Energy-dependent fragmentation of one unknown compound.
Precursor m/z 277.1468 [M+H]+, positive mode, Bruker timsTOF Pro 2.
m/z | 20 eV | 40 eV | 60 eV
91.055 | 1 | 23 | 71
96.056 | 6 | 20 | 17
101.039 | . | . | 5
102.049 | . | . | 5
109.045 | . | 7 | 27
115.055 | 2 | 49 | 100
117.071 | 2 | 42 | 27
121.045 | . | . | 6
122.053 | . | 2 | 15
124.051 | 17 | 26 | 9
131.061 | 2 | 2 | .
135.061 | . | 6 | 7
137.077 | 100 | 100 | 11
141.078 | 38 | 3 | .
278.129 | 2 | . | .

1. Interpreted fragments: 141.078 C5H9N4O+, 137.077 C9H10F+, 124.051 C5H6N3O+, 122.053 C8H7F+, 109.045 C7H6F+
2. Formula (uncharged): C14H17FN4O
3. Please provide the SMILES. Cc1n[nH]c(CC(=O)NC(C)c2ccc(F)c(C)c2)n1
4. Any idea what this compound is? N-[(1R)-1-(4-fluoro-3-methylphenyl)ethyl]-2-(3-methyl-1H-1,2,4-triazol-5-yl)acetamide
